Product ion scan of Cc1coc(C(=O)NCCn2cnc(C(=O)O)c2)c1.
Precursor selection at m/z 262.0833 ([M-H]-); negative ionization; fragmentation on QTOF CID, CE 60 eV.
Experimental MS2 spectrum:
mz:146.0498 ab:5.2
mz:118.0409 ab:3.6
mz:81.0362 ab:8.9
mz:67.0319 ab:100.0
CCS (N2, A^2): 162.9
